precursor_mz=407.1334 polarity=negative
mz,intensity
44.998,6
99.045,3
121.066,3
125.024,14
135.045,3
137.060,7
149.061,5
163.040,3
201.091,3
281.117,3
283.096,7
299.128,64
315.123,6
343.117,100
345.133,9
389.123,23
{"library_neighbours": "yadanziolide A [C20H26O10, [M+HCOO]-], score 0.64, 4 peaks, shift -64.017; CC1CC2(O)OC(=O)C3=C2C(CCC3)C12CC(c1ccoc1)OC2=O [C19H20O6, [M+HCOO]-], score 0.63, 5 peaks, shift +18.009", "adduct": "[M-H]-", "formula": "C20H24O9", "neutral_losses": "H2O (water) to 389.123", "smiles": "C=C1C(O)C2(O)OCC34C(CC5C(C)=CC(=O)C(O)C5(C)C23)OC(=O)C(O)C14O", "name": "Eurycomanone", "main_genus": "Eurycoma", "instrument": "Orbitrap ID-X, MSn scans merged into one pseudo-MS2", "collision_energy": "stepped or merged NCE 15/20/40/60"}
